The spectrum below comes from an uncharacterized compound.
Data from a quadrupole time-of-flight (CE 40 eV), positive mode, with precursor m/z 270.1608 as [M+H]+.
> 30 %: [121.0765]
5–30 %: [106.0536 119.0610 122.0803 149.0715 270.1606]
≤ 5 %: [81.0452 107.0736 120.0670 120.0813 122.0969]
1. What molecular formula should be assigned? C16H19N3O
2. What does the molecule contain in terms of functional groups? amide; benzene ring; imidazole
3. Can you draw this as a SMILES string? Cc1cccc(N(C)C(=O)C2CCn3ccnc3C2)c1
4. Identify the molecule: N-methyl-N-(3-methylphenyl)-5H,6H,7H,8H-imidazo[1,2-a]pyridine-7-carboxamide
